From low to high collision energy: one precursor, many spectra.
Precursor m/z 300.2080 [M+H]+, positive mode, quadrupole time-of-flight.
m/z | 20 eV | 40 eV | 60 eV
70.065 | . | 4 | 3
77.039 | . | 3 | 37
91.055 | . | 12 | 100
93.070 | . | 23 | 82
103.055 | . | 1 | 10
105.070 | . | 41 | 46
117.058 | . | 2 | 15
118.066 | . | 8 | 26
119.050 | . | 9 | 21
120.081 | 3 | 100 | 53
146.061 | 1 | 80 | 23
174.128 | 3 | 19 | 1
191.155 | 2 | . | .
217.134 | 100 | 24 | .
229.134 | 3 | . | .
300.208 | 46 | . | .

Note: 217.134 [C13H17N2O+] is the top peak at low CE, replaced by 91.055 [C7H7+] once the energy is high.
1. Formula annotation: C18H25N3O
2. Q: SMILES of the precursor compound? O=C(NCc1ccccc1CN1CCCC1)NC1CC=CC1
